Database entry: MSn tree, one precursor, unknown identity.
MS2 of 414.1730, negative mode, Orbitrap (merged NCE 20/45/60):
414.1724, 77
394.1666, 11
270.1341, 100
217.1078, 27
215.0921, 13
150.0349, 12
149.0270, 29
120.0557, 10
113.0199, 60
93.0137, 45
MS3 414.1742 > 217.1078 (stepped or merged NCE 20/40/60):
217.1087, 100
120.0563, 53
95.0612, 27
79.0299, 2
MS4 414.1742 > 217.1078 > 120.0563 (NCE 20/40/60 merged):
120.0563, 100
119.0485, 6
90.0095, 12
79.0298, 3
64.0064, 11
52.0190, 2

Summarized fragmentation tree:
C21H22F2N5O2- -(C10H9F2NO)-> C11H13N4O-
adduct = [M-H]-
formula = C21H23F2N5O2
smiles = Cc1nn(-c2nc(=O)c(C)c(C)[nH]2)c(C)c1CCC(=O)NCc1c(F)cccc1F
